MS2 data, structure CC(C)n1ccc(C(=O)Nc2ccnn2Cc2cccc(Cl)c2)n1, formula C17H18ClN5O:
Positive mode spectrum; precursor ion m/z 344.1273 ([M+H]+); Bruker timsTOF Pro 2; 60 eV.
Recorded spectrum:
125.0156 (100) / 95.0243 (56) / 89.0389 (20) / 99.0000 (13) / 184.0638 (3) / 137.0713 (2) / 155.0609 (2)
CCS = 186.8
